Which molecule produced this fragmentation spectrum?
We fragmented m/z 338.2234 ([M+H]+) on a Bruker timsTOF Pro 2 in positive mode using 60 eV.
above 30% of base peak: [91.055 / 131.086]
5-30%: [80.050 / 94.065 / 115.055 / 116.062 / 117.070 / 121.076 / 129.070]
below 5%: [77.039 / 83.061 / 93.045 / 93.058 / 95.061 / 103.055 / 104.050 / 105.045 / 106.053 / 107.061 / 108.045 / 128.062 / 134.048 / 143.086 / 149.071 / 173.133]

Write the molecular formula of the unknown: C21H27N3O
Annotated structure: CC(C)c1ccc2c(c1)C(NC(=O)C1CC1c1cnn(C)c1)CCC2
